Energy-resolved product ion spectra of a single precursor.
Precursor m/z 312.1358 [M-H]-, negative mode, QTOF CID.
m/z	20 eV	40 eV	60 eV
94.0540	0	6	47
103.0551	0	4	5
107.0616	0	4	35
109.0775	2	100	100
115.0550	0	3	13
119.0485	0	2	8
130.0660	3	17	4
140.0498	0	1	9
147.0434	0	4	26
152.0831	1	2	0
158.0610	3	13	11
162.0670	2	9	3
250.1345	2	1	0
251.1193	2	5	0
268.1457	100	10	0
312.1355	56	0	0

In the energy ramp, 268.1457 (C16H18N3O-) starts as the base peak and 109.0775 (C6H9N2-) ends as it.
Fragments	268.1457 C16H18N3O-, 158.0610 C10H8NO-, 147.0434 C9H7O2-, 130.0660 C9H8N-, 115.0550 C9H7-, 109.0775 C6H9N2-, 107.0616 C6H7N2-, 94.0540 C5H6N2-
Formula	C17H19N3O3
Smiles	Cc1nn(C)c(C)c1C(=O)N1Cc2ccccc2CC1C(=O)O
